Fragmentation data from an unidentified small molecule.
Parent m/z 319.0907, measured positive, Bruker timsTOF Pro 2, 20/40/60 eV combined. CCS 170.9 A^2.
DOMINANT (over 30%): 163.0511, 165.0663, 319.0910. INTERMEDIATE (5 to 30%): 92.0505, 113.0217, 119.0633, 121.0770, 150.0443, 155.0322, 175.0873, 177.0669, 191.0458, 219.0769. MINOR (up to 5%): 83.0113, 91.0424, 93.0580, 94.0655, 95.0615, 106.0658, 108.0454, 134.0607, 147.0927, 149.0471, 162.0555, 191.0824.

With [M+H]+ as the ion type, we get M = 319.0907 - 1.0073 = 318.0834.
Accurate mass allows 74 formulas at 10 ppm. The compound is C13H13F3N2O4 (+2.1 ppm, 7 rings plus double bonds).
Candidate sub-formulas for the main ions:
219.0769 C11H11N2O3+, loss of C2H3F3O
165.0663 C8H9N2O2+, loss of C5H5F3O2
155.0322 C5H6F3O2+, loss of C8H8N2O2
149.0471 C8H7NO2+, loss of C5H7F3NO2
113.0217 C3H4F3O+, loss of C10H10N2O3
Likely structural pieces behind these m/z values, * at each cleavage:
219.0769 *CCC(=O)Nc1ccc2c(c1)oc(=O)n2C
165.0663 *Nc1ccc2c(c1)oc(=O)n2C
155.0322 *C(=O)CCOCC(F)(F)F
149.0471 *c1ccc2c(c1)oc(=O)n2C
Formula C13H13F3N2O4 - structure Cn1c(=O)oc2cc(NC(=O)CCOCC(F)(F)F)ccc21.
